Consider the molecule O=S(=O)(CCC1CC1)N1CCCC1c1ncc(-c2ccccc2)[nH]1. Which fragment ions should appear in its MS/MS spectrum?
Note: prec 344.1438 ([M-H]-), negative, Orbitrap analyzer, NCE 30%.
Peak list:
- TALL (>30%): 148.043 [C5H10NO2S-], 183.092 [C12H11N2-], 195.092 [C13H11N2-], 212.119 [C13H14N3-]
- MEDIUM (5-30%): 79.981 [H2NO2S-], 133.032 [C5H9O2S-], 344.143 [C18H22N3O2S-]
- SHORT (<5%): 63.962 [O2S-]
